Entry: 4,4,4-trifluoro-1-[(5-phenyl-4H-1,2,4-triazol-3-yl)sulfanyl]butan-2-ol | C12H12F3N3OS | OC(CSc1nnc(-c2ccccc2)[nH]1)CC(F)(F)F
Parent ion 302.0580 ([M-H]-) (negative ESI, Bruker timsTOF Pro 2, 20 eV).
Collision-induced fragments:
160.0521|11
175.0213|9
176.0293|100 C8H6N3S-
190.0450|19 C9H8N3S-
218.0397|13 C10H8N3OS-
232.0355|4
242.0401|14 C12H8N3OS-
244.0360|16
262.0462|7 C12H9FN3OS-
264.0418|35
282.0529|9 C12H10F2N3OS-
284.0476|48 C12H9F3N3S-
302.0583|83 C12H11F3N3OS-
